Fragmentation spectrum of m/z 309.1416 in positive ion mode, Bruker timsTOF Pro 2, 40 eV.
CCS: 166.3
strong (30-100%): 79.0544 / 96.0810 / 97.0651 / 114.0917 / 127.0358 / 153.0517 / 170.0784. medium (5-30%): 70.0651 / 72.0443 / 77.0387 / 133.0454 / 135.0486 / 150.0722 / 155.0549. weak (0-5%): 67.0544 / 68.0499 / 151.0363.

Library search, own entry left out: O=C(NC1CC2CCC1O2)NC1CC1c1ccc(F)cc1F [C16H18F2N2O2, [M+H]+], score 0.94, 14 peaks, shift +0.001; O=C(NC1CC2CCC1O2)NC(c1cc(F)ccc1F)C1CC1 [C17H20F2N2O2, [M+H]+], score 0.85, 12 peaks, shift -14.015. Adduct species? [M+H]+. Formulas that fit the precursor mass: C17H22FO2P (+0.6 ppm), C16H18F2N2O2 (+2.2 ppm), C10H20F4N2O4 (-5.2 ppm), C22H16N2 (+9.7 ppm); 32 CHNOPSFCl formulas within 10 ppm. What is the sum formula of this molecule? C16H18F2N2O2. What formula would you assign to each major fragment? 170.0784 C9H10F2N+, 127.0358 C7H5F2+, 114.0917 C6H12NO+, 97.0651 C6H9O+, 79.0544 C6H7+. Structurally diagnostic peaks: 77.0387 = phenyl. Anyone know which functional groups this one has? urea, benzene ring, aryl fluoride. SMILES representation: O=C(NC1CC2CCC1O2)NC1CC1c1c(F)cccc1F.
